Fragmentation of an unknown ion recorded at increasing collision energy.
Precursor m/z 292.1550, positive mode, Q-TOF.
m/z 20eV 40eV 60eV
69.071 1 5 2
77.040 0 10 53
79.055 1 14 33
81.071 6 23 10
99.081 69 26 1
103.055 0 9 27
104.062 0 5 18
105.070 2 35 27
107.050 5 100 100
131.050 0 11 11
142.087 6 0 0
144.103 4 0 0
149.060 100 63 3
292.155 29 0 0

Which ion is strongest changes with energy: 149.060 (C9H9O2+) at the low end, 107.050 (C7H7O+) at the high end.
Q: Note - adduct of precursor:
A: [M+H]+
Q: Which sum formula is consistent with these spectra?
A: C16H21NO4
Q: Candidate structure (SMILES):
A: CC1(C(=O)NCc2ccc(CC(=O)O)cc2)CCOCC1
Q: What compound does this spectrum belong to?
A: 2-(4-{[(4-methyloxan-4-yl)formamido]methyl}phenyl)acetic acid
